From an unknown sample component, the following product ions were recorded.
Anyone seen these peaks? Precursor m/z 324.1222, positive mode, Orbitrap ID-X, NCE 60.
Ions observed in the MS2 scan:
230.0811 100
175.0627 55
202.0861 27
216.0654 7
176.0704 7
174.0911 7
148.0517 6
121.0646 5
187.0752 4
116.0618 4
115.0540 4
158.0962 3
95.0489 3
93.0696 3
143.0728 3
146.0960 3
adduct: [M+H]+
precursor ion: C19H18NO4+
fragments: 230.0811 C13H12NO3+, 202.0861 C12H12NO2+, 175.0627 C10H9NO2+
formula: C19H17NO4
rdbe: 12
groups: amide, benzene ring
smiles: Cc1cc(=O)oc2cc(NC(=O)C(C)Oc3ccccc3)ccc12
